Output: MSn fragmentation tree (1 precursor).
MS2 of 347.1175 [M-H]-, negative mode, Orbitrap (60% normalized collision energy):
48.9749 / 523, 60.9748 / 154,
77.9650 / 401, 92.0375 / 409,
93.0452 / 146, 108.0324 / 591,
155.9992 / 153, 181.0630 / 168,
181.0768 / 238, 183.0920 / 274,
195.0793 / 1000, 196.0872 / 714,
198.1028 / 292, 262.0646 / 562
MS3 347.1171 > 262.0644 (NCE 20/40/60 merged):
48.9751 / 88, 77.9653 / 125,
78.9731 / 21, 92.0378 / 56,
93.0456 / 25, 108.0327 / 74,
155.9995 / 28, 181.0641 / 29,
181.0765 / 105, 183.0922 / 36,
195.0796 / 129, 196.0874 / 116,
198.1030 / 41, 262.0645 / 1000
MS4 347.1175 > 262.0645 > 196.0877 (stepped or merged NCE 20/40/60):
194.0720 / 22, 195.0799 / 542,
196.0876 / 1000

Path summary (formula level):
C16H19N4O3S- -(C4H7NO)-> C12H12N3O2S-
Give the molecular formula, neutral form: C16H20N4O3S
Chemical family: Organoheterocyclic compounds > Pyridines and derivatives > Pyridinesulfonamides
Output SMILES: Cc1cccc(Nc2ccncc2S(=O)(=O)NC(=O)NC(C)C)c1
Which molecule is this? Torasemide
